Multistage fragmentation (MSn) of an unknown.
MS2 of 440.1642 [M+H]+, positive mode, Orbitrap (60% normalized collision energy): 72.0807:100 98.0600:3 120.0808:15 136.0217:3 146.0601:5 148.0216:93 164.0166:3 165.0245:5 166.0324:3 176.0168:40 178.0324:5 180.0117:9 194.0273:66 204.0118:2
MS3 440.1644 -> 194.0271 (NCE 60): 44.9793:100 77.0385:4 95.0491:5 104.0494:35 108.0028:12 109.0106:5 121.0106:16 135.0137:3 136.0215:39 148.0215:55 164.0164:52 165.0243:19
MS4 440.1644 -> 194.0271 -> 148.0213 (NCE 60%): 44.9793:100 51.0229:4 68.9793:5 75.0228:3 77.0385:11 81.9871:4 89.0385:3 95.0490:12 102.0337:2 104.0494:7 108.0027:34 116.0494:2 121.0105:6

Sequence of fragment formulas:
C23H26N3O4S+ -(C14H18N2O2)-> C9H8NO2S+ -(CH2O2)-> C8H6NS+
Provide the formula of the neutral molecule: C23H25N3O4S
Identify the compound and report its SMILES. O=C(NC(Cc1ccccc1)C(=O)N1CCCC1)C(O)C(O)c1nc2ccccc2s1
